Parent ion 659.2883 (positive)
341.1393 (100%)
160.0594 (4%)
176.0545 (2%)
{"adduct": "[2M+Na]+", "formula": "C16H19FN4O2", "smiles": "O=C(NC1(CCO)CCC1)c1cn(Cc2cccc(F)c2)nn1", "instrument": "Bruker timsTOF Pro 2", "collision_energy": "60 eV", "ccs": "260.9"}
